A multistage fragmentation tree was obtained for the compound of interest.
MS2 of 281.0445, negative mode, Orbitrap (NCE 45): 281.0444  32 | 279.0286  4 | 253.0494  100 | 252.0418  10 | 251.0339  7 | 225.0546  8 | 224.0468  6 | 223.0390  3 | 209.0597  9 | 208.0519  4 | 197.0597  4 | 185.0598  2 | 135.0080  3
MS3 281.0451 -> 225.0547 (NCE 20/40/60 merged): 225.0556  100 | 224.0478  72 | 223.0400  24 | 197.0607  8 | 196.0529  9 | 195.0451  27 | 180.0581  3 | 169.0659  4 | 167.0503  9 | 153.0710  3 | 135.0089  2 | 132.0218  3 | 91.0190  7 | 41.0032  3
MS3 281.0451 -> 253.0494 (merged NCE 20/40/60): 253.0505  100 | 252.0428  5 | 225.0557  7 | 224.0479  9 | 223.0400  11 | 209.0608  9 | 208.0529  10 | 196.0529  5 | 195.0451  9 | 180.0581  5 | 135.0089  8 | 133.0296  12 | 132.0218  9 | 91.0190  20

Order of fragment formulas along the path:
C16H9O5- -(C2O2)-> C14H9O3-
C16H9O5- -(CO)-> C15H9O4-
Q: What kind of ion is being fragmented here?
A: [M-H]-
Q: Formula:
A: C16H10O5
Q: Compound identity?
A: Pseudobaptigenin
Q: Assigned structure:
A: c1c(-c2coc3cc(O)ccc3c2=O)ccc2c1OCO2
Q: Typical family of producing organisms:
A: Fabaceae
